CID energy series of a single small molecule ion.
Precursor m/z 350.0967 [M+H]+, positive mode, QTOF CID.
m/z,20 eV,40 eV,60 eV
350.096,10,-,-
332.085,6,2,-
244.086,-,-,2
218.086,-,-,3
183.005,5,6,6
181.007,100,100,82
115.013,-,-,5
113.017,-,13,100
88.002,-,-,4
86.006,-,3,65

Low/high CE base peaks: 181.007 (C7H5N2O2S+) / 113.017 (C4H5N2S+).
- For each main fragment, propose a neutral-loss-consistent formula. 181.007 C7H5N2O2S+; 113.017 C4H5N2S+
- Molecular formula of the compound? C19H15N3O2S
- Elucidated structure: c1(=O)c(C(=O)Nc2ccccc2-c2ccccc2)cnc2n1CCS2
